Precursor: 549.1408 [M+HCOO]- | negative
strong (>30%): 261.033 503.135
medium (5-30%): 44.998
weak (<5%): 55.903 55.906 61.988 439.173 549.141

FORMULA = C24H23F3N4O3S
FRAGMENTS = 503.135 C24H22F3N4O3S-
NEUTRAL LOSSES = CH2O2 (formic acid from the adduct) to 503.135
GROUPS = amide, sulfone, benzene ring, pyridine, trifluoromethyl
NAME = CCR6 inhibitor 1
SMILES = c1cc(-c2ccc(S(=O)(=O)C3CCC(Nc4ccc(C(F)(F)F)cn4)CC3)cc2)cc(C(N)=O)n1
INSTRUMENT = Orbitrap ID-X
COLLISION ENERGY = 15% (normalized)
